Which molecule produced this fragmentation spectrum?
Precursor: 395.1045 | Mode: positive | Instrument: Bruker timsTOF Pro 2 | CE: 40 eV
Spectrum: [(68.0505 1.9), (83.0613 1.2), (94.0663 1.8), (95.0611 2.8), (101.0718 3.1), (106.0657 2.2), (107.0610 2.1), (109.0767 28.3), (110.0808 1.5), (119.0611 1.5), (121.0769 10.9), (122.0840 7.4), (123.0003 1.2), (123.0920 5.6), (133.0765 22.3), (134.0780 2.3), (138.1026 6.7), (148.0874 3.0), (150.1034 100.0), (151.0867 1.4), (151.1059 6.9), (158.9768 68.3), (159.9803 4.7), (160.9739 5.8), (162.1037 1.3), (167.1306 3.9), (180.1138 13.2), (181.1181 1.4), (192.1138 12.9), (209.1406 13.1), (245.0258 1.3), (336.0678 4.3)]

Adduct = [M+H]+
Formula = C18H20Cl2N4O2
Smiles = CC(=O)NC1CN(C(=O)Cc2cc(Cl)ccc2Cl)CC1c1ccnn1C
